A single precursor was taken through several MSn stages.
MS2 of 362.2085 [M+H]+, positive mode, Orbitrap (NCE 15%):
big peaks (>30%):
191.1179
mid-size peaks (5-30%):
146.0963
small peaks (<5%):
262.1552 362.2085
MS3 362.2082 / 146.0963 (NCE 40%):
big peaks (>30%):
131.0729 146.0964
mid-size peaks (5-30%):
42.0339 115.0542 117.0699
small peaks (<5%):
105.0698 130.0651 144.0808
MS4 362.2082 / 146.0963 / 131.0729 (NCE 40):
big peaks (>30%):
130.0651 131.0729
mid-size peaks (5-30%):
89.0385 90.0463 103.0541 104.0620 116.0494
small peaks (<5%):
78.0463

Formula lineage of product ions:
C19H28N3O4+, minus C9H16N2O4 gives C10H12N+, minus CH3 gives C9H9N+
1. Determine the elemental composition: C19H27N3O4
2. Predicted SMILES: CC(NC(=O)C(O)C(C)C)C(=O)NC1C(=O)N(C)CCc2ccccc21
3. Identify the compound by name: Semagacestat
